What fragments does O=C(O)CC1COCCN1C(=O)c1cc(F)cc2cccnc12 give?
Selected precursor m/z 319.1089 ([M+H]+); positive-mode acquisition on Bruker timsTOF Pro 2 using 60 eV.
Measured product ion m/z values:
174.0353   256 <C10H5FNO+>; 173.0512   63 <C10H6FN2+>; 154.0404   108; 146.0405   999 <C9H5FN+>; 126.0342   267 <C9H4N+>; 119.0296   60; 100.0187   25; 99.0235   39
